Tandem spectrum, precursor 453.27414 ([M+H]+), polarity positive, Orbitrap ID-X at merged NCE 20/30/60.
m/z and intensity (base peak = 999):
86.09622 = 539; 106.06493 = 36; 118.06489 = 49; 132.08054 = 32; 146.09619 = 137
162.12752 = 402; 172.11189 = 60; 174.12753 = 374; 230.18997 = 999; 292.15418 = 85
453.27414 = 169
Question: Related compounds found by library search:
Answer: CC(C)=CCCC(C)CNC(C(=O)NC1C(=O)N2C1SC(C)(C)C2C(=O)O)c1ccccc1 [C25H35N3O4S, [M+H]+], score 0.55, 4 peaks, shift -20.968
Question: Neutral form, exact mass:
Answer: 452.2675
Question: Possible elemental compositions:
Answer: C27H36N2O4 (-1.4 ppm), C24H37FN2O5 (-4.0 ppm), C30H35F3 (-4.9 ppm), C30H38ClF (+5.0 ppm); 45 CHNOPSFCl formulas within 5 ppm
Question: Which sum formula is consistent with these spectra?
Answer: C27H36N2O4
Question: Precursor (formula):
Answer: C27H37N2O4+
Question: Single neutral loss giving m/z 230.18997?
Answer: C11H13NO4
Question: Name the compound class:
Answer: Piperidines / Phenylpiperidines
Question: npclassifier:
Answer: Terpenoids; Diterpenoids; Abietane diterpenoids
Question: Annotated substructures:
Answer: carboxylic acid, amide, aniline nitrogen, benzene ring, piperidine
Question: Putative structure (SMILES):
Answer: CCOc1cc(CC(=O)NC(CC(C)C)c2ccccc2N2CCCCC2)ccc1C(=O)O
Question: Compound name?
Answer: Repaglinide
Question: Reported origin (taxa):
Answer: Salvia regla
